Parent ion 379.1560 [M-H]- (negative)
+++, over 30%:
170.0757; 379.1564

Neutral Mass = 380.1631
Formula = C16H24N6O3S
Fragments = 170.0757 C7H12N3S-
Smiles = Cc1noc(C2(NC(=O)Nc3nnc(CCC(C)C)s3)CCOCC2)n1
Instrument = Bruker timsTOF Pro 2
Collision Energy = 20 eV
Ccs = 200.6
